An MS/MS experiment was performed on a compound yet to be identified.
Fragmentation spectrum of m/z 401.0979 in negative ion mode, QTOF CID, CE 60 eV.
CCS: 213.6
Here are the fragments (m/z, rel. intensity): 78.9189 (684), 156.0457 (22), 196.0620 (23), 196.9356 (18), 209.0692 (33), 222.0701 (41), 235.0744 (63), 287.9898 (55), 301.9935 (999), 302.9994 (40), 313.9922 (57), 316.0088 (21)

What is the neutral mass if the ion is [M-H]-? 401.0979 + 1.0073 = 402.1052 Da.
The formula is C19H23BrN4O (-0.9 ppm, RDBE 10).
Main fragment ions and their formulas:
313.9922 C14H9BrN3O-, loss of C5H13N
301.9935 C13H9BrN3O-, loss of C6H13N
287.9898 C13H9BrN2O-, loss of C6H13N2
235.0744 C14H9N3O-, loss of C5H13BrN
78.9189 Br-, loss of C19H22N4O; bromide
Answer: C19H23BrN4O, CC(C)N1CCN(c2ccc(C(=O)Nc3cncc(Br)c3)cc2)CC1
